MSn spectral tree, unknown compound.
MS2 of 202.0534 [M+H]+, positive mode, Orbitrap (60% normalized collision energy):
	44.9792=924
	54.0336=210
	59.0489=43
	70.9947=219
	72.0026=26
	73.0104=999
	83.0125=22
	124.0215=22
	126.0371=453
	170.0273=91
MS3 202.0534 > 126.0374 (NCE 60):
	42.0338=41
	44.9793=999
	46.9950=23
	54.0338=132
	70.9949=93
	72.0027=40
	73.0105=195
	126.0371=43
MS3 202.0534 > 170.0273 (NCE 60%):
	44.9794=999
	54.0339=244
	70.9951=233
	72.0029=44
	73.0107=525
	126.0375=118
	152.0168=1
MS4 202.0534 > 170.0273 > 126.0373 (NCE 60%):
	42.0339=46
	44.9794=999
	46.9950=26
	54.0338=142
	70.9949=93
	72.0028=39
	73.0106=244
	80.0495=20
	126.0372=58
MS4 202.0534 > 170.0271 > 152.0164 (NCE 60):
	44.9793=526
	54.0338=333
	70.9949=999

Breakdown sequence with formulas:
C8H12NO3S+ -(C2H4O3)-> C6H8NS+
C8H12NO3S+ -(CH4O)-> C7H8NO2S+ -(CO2)-> C6H8NS+
C8H12NO3S+ -(CH4O)-> C7H8NO2S+ -(H2O)-> C7H6NOS+
Top-ranked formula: C8H11NO3S
Which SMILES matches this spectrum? COC(C)c1nc(C)c(C(=O)O)s1
What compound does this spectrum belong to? 2-(1-methoxyethyl)-4-methyl-1,3-thiazole-5-carboxylic acid
